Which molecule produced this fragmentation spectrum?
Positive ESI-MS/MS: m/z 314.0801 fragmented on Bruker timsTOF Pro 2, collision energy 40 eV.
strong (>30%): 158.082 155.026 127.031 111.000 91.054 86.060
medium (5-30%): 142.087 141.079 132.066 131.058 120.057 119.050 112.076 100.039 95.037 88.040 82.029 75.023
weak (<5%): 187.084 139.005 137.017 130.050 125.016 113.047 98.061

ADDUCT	[M+H]+
NEUTRAL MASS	313.0717
PRECURSOR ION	C14H17ClNO5+
FRAGMENTS	155.026 C8H8ClO+; 127.031 C7H8Cl+; 111.000 C6H4Cl+; 91.054 C7H7+; 86.060 C4H8NO+
FORMULA	C14H16ClNO5
RDBE	7
GROUPS	carboxylic acid; amide; benzene ring; morpholine; aryl chloride
SMILES	CC(Oc1ccc(Cl)cc1)C(=O)N1CCOC(C(=O)O)C1
